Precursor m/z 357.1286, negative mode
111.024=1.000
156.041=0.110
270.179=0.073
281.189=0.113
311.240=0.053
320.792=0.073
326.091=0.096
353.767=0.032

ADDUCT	[M-H]-
CANDIDATE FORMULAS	C19H19F5O (+0.8 ppm), C16H23FN2O4S (-1.1 ppm), C17H24F2N2S2 (+2.7 ppm), C19H19FN2O4 (+8.4 ppm); 90 CHNOPSFCl formulas within 10 ppm
FORMULA	C16H23FN2O4S
RDBE	6
GROUPS	sulfone, urea, benzene ring, aryl fluoride
SMILES	CCC(CNC(=O)N1CCS(=O)(=O)CC1C)Oc1cccc(F)c1
INSTRUMENT	Bruker timsTOF Pro 2
COLLISION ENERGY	20 eV
CCS	204.6
